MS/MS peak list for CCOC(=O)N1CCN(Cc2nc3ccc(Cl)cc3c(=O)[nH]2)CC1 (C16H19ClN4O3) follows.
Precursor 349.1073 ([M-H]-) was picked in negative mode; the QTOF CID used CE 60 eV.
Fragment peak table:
strong (>30%): 192.0099
medium (5-30%): 193.0175 218.0122 220.0285 277.0864
weak (<5%): 205.0148
CCS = 188.7
